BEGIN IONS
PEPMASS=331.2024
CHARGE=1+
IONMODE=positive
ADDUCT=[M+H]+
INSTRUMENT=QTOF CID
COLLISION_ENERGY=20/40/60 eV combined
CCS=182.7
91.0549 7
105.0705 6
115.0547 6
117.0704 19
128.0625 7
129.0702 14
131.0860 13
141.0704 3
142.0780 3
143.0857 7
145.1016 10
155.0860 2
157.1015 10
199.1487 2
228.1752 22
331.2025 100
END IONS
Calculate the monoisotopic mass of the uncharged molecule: 330.1943
Main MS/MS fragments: 228.1752 C16H22N+; 129.0702 C10H9+; 117.0704 C9H9+
What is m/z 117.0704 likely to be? C9H9+
Loss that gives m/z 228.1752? C3H5NO3
Which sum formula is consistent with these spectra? C19H26N2O3
Inferred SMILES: C1CCC2(CCCN(CC(=O)NCC(=O)O)C2)c2ccccc2C1
